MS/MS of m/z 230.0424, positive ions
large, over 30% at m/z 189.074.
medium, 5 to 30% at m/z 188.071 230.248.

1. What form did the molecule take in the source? [M+Na]+
2. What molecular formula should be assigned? C10H9NO4
3. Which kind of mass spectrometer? Orbitrap ID-X
4. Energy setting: NCE 30
